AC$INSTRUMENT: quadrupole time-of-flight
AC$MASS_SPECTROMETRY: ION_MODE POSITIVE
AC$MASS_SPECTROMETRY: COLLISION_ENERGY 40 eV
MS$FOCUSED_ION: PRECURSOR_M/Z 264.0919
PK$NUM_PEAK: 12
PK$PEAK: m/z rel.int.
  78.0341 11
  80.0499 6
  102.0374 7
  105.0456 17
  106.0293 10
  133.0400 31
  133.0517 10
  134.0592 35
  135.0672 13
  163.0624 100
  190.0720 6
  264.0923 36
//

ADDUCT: [M+H]+
FORMULA: C11H13N5OS
SMILES: Cn1nnc2cc(C(=O)N3CCSCC3)cnc21
